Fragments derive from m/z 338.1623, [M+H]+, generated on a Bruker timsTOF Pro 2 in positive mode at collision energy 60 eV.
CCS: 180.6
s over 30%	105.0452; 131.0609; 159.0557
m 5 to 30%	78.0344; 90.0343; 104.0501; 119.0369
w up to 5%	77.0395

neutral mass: 337.1539
precursor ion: C18H20N5O2+
fragments: 159.0557 C9H7N2O+; 131.0609 C8H7N2+; 105.0452 C6H5N2+; 78.0344 C5H4N+
formula: C18H19N5O2
rdbe: 12
groups: amide; pyridine; pyrrolidine; imidazole
smiles: Cc1nc(C(=O)N2CCCC2c2noc(C3CC3)n2)c2ccccn12
